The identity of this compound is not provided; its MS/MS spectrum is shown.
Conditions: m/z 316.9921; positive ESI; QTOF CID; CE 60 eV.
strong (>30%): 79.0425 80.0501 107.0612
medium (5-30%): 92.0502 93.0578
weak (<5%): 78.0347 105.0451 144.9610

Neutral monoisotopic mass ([M+H]+): 316.9921 - 1.0073 = 315.9848 Da
Elemental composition C12H10Cl2N2O2S (+2.6 ppm, RDBE 8), picked from 89 formulas within 10 ppm.
Which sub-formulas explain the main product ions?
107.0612 C6H7N2+, loss of C6H4Cl2O2S
93.0578 C6H7N+, loss of C6H4Cl2NO2S
92.0502 C6H6N+, loss of C6H5Cl2NO2S
80.0501 C5H6N+, loss of C7H5Cl2NO2S
79.0425 C5H5N+, loss of C7H6Cl2NO2S
Compound: O=S(=O)(NCc1cccnc1)c1ccc(Cl)c(Cl)c1; Formula: C12H10Cl2N2O2S
